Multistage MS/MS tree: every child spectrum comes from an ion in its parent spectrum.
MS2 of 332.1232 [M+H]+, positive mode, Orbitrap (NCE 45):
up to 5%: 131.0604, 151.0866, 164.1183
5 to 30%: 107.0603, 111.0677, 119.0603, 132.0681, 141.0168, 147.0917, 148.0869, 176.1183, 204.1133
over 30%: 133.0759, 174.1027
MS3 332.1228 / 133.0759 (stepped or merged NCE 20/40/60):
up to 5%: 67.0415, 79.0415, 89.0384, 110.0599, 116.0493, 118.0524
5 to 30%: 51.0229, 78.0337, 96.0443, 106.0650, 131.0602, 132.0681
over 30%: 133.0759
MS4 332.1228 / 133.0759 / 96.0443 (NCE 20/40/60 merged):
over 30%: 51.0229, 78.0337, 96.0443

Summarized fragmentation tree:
C17H19FN3OS+, minus C9H10FNOS gives C8H9N2+
1. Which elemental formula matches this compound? C17H18FN3OS
2. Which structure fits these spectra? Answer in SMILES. CN(C(=O)CSc1ccc(F)cc1)C1CN(c2ccccn2)C1
